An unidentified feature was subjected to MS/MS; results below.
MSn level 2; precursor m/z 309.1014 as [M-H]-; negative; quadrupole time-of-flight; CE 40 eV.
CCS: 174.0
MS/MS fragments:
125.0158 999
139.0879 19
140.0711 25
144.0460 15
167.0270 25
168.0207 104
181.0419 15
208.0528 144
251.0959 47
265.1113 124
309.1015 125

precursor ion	C15H18ClN2O3-
neutral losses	CO2 (carbon dioxide) to 265.1113
formula	C15H19ClN2O3
rdbe	7
smiles	Cc1cc(C(=O)NC2CCN(CC(=O)O)CC2)ccc1Cl
